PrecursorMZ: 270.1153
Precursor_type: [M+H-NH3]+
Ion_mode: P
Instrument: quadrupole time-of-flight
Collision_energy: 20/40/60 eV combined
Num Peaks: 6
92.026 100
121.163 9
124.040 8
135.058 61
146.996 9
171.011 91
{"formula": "C13H22N2O3S", "smiles": "CCC(N)(CC)CNS(=O)(=O)c1ccc(OC)cc1"}
